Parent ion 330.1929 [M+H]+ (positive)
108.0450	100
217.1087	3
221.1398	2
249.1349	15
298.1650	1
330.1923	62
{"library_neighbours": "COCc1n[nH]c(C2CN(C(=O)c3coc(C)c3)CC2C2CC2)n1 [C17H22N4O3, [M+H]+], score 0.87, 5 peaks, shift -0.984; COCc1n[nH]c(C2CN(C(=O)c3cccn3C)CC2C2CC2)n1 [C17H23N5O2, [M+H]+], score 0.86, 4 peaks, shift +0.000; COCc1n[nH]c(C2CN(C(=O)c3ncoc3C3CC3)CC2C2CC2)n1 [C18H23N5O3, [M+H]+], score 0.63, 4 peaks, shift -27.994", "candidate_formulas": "C17H23N5O2 (+1.4 ppm), C11H29Cl2N7 (-1.6 ppm), C14H24FN5O3 (-2.1 ppm), C9H28ClN9S (-6.3 ppm), C11H28ClN5O4 (+8.0 ppm); 26 CHNOPSFCl formulas within 10 ppm", "formula": "C17H23N5O2", "fragments": "249.1349 C12H17N4O2+; 108.0450 C6H6NO+", "rdbe": "9", "smiles": "COCc1n[nH]c(C2CN(C(=O)c3ccn(C)c3)CC2C2CC2)n1", "instrument": "Bruker timsTOF Pro 2", "collision_energy": "20 eV", "ccs": "181.2"}
